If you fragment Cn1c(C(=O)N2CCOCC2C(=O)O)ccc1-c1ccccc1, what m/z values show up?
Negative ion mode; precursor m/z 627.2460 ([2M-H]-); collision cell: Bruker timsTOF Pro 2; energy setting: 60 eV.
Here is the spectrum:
| m/z | rel. int. | ion |
|---|---|---|
| 154.0654 | 51 | C11H8N- |
| 156.0817 | 999 | C11H10N- |
| 200.0713 | 644 |  |
Ion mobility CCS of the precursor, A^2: 241.6
